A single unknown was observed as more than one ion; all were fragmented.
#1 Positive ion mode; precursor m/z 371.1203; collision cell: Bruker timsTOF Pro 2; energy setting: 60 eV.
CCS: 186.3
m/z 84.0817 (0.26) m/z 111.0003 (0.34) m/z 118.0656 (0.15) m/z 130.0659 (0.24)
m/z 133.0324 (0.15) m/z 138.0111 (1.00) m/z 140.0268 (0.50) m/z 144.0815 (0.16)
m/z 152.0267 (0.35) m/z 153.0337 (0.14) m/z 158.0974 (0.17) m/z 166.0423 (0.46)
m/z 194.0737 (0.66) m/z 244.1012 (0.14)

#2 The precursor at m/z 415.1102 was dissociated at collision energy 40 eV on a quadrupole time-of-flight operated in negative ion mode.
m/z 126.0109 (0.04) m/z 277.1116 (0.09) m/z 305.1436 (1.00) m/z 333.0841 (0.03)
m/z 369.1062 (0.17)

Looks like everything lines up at 370.1130 from 371.1203 as [M+H]+, 370.1120 from 415.1102 as [M+HCOO]- neutral.
Q: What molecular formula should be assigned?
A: C17H23ClN2O3S
Q: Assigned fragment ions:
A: from the [M+H]+ precursor, 194.0737 C11H13ClN+; 166.0423 C9H9ClN+; 152.0267 C8H7ClN+; 140.0268 C7H7ClN+; 138.0111 C7H5ClN+
Q: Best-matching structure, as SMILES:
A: O=C(NC1CCCN(c2ccccc2Cl)C1)C1CCS(=O)(=O)CC1
